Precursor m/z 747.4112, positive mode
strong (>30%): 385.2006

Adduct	[2M+Na]+
Formula	C22H26N4O
Precursor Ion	C44H52N8NaO2+
Fragments	385.2006 C22H26N4NaO+
Instrument	Bruker timsTOF Pro 2
Collision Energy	60 eV
Ccs	278.6
